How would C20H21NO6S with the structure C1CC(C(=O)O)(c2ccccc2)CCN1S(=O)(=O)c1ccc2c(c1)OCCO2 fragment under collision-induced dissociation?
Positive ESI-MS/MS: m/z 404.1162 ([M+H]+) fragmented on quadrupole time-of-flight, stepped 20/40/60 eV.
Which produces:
107.0128	502	C6H3O2+
131.0855	69	C10H11+
135.0445	999	C8H7O2+
151.0394	177
158.0970	77	C11H12N+
160.1125	272	C11H14N+
163.0505	65
199.0065	563	C8H7O4S+
204.1023	76	C12H14NO2+
228.0330	232	C9H10NO4S+
358.1106	260	C19H20NO4S+
404.1162	589	C20H22NO6S+
